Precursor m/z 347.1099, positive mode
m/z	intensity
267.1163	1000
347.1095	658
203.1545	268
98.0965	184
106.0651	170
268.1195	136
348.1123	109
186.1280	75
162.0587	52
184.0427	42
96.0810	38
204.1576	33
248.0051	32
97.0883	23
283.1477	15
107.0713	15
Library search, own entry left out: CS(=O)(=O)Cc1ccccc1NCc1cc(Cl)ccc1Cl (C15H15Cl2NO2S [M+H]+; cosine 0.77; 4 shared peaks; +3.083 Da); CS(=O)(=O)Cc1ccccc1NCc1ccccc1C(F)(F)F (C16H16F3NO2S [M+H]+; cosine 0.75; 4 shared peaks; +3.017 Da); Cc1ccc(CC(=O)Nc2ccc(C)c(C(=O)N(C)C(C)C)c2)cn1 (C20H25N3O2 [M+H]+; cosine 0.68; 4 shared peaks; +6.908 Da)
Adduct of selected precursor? [M+H]+
So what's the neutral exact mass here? 346.1021
Proposed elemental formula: C14H22N2O4S2
Identify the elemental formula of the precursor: C14H23N2O4S2+
In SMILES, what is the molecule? CS(=O)(=O)Cc1cccc(NS(=O)(=O)N2CCCCCC2)c1
Which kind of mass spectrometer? Bruker timsTOF Pro 2
Energy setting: 20 eV
Collision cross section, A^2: 168.5
